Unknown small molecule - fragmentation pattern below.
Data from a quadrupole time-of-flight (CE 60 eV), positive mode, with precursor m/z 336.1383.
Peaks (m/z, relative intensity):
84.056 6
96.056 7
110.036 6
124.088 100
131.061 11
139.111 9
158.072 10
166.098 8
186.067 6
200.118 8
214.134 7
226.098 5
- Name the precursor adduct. [M+H]+
- Molecular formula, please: C16H21N3O3S
- Compute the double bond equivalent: 8
- Substructures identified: amide, sulfone, benzene ring, pyrazole
- SMILES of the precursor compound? CC(C)(C)c1cc(NC(=O)CS(C)(=O)=O)n(-c2ccccc2)n1
- Proper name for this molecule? N-(3-tert-butyl-1-phenyl-1H-pyrazol-5-yl)-2-methanesulfonylacetamide
